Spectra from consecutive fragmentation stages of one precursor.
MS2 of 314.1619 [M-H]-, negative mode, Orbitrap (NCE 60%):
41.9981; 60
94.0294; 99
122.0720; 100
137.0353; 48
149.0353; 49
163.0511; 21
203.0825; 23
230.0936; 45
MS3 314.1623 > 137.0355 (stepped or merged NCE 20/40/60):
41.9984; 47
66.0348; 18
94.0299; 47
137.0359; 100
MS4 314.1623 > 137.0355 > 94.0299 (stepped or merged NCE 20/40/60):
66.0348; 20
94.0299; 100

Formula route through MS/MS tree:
C16H20N5O2- -(C10H15N3)-> C6H5N2O2- -(CHNO)-> C5H4NO-
formula	C16H21N5O2
smiles	CC(C)n1cnnc1C1CCN(C(=O)c2cncc(O)c2)CC1
